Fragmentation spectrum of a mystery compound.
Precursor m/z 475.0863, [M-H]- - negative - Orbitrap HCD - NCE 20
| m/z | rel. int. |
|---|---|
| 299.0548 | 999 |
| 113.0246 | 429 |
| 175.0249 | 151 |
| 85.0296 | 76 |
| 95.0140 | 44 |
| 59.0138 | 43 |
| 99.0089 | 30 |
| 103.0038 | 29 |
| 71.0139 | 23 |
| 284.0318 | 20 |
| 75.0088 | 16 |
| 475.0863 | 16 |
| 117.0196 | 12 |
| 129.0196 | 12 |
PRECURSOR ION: C22H19O12-
DIAGNOSTIC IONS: 175.0249 = glucuronate minus water, 113.0246 = hexuronic-acid or hexose ring fragment, 59.0138 = acetate or sugar cross-ring ion
FORMULA: C22H20O12
CLASS: Phenylpropanoids and polyketides > Flavonoids > Flavonoid glycosides
SMILES: COc1c(OC2OC(C(=O)O)C(O)C(O)C2O)cc2oc(-c3ccccc3O)cc(=O)c2c1O
